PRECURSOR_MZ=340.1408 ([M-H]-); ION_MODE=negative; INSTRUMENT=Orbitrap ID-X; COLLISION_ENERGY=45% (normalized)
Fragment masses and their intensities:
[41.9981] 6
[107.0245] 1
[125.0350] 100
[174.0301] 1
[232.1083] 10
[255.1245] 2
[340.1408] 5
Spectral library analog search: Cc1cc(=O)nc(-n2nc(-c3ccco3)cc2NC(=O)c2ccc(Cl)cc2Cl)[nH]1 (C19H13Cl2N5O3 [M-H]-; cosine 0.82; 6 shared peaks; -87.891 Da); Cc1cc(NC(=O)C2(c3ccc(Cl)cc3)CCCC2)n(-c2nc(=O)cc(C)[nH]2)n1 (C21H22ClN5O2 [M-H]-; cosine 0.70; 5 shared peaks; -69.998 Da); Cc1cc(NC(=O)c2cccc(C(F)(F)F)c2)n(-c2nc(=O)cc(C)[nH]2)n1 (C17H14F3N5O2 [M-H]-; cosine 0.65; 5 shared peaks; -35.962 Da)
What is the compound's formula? C17H19N5O3
Note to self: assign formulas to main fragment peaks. 232.1083 C12H14N3O2-, 41.9981 CNO-
Structure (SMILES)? Cc1cc(=O)nc(-n2nc(-c3ccco3)cc2NC(=O)C(C)(C)C)[nH]1
